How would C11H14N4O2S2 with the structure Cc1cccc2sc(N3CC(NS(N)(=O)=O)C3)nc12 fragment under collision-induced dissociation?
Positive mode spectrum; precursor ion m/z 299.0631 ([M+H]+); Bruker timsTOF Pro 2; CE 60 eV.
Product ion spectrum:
strong (>30%): 148.0220 149.0296 150.0372 177.0489
medium (5-30%): 77.0391 79.0549 91.0544 104.0497 116.0497 117.0574 121.0107 123.0266 136.0222 162.0356 163.0388 164.0457 165.0485 175.0333 189.0488
